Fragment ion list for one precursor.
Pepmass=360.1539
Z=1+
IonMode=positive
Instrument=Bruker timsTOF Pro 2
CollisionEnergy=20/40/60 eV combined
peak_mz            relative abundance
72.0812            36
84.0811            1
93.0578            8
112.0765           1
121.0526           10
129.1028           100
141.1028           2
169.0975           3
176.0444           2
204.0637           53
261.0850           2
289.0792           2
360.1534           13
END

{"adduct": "[M+H]+", "formula": "C16H20F3N3O3", "smiles": "O=C(CNc1cccc(OCC(F)(F)F)c1)NCC(=O)N1CCCC1"}
